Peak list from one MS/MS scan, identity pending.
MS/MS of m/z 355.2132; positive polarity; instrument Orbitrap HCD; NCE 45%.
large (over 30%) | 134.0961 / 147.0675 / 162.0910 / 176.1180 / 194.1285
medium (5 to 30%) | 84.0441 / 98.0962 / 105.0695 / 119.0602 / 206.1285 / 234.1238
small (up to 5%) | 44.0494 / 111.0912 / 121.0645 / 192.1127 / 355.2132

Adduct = [M+H]+
Formula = C20H26N4O2
Smiles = Cc1cccc(N(C)C(=O)Cn2c(N3CCCCC3)nc(C)cc2=O)c1
Name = N-METHYL-2-[4-METHYL-6-OXO-2-(PIPERIDIN-1-YL)-1,6-DIHYDROPYRIMIDIN-1-YL]-N-(3-METHYLPHENYL)ACETAMIDE
